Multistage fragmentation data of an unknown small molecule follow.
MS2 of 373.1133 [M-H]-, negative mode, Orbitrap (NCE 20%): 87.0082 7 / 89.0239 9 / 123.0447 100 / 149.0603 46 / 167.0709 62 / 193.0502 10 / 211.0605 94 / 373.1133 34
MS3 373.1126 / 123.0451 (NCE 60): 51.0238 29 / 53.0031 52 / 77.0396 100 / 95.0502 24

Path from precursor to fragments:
C16H21O10-, minus C9H14O8 gives C7H7O2-
{"formula": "C16H22O10", "np_class": "Terpenoids > Monoterpenoids > Iridoids monoterpenoids", "name": "Geniposidic acid", "smiles": "O=C(O)C1=COC(OC2OC(CO)C(O)C(O)C2O)C2C(CO)=CCC12"}
